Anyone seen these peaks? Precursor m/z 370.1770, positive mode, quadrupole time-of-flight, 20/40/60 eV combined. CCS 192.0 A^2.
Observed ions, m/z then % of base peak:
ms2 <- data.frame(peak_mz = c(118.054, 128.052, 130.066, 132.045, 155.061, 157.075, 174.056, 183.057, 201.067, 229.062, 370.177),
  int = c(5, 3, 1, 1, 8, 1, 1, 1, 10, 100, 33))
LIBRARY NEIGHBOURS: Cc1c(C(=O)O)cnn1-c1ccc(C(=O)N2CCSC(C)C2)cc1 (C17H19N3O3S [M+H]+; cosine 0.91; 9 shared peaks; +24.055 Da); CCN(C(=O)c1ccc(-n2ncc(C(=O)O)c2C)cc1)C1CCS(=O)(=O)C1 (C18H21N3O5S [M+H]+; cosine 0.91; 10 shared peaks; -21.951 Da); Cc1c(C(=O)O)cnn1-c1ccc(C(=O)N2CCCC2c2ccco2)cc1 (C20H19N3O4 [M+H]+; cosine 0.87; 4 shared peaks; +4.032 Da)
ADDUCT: [M+H]+
CANDIDATE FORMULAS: C13H23N9O2S (+0.5 ppm), C20H23N3O4 (+2.3 ppm), C15H24ClN7O2 (+4.7 ppm), C13H20FN9O3 (+6.5 ppm); 64 CHNOPSFCl formulas within 10 ppm
FORMULA: C20H23N3O4
PRECURSOR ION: C20H24N3O4+
FRAGMENTS: 229.062 C12H9N2O3+, 201.067 C11H9N2O2+, 155.061 C10H7N2+
SMILES: Cc1c(C(=O)O)cnn1-c1ccc(C(=O)N(CC2CCOC2)C2CC2)cc1
